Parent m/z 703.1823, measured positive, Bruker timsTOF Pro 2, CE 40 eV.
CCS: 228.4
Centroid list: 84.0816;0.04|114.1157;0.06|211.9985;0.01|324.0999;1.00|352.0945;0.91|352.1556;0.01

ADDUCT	[2M+H]+
NEUTRAL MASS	351.0864
FORMULA	C13H16F3N3O3S
PRECURSOR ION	C26H33F6N6O6S2+
FRAGMENTS	114.1157 C6H14N2+; 84.0816 C5H10N+
SMILES	CC(C)C1C(=O)NCCN1S(=O)(=O)c1ccc(C(F)(F)F)nc1
NAME	3-(propan-2-yl)-4-{[6-(trifluoromethyl)pyridin-3-yl]sulfonyl}piperazin-2-one
